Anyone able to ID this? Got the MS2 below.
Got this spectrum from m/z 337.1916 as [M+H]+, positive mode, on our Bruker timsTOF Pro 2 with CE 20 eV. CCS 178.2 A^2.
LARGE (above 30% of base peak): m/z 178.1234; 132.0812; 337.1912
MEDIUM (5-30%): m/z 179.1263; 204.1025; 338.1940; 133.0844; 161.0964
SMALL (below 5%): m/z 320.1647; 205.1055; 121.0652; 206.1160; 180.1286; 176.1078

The [M+H]+ assignment implies a neutral mass of 337.1916 - 1.0073 = 336.1843 Da.
Candidate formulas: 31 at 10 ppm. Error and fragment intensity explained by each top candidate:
C21H24N2O2 +1.6 ppm, 84%
C18H25FN2O3 -1.8 ppm, 84%
C16H25ClN6 +4.2 ppm, 84%
C18H28N2O2S -8.4 ppm, 84%
Fragment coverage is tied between C21H24N2O2 and C16H25ClN6; the assignment is C21H24N2O2 (+1.6 ppm, RDBE 11).
Fragment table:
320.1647 C21H22NO2+, loss of ammonia (H3N)
204.1025 C12H14NO2+, loss of C9H11N
178.1234 C11H16NO+, loss of C10H9NO
161.0964 C11H13O+, loss of C10H12N2O
132.0812 C9H10N+, loss of C12H15NO2
Substructures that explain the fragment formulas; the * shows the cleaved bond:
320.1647 *C1(C(=O)N2CCC(c3ccccc3OC)C2)Cc2ccccc2C1
204.1025 *C(=O)N1CCC(c2ccccc2OC)C1
178.1234 *N1CCC(c2ccccc2OC)C1
161.0964 *CCC(C*)c1ccccc1OC
The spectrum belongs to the C21H24N2O2 compound c1cccc2c1CC(N)(C(=O)N1CCC(c3ccccc3OC)C1)C2.
Record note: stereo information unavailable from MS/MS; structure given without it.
